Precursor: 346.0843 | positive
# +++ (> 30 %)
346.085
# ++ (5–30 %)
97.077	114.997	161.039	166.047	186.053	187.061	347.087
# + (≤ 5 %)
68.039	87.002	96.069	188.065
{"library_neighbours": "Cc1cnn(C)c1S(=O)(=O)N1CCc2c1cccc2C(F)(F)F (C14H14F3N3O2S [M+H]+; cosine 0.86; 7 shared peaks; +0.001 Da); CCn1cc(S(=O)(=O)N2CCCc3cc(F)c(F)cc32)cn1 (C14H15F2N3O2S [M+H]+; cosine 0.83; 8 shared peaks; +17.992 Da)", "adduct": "[M+H]+", "candidate_formulas": "C9H9F6N7O (-0.7 ppm), C14H14F3N3O2S (+3.3 ppm), C14H20ClN3OS2 (+9.8 ppm); 95 CHNOPSFCl formulas within 10 ppm", "formula": "C14H14F3N3O2S", "smiles": "CCn1cncc1S(=O)(=O)N1CCc2c1cccc2C(F)(F)F", "instrument": "Bruker timsTOF Pro 2", "collision_energy": "stepped 20/40/60 eV", "ccs": "171.8"}
